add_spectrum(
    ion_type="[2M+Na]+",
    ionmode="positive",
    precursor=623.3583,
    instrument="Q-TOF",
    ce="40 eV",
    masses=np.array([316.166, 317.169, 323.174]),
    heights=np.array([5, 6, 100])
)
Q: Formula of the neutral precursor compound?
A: C18H24N2O2
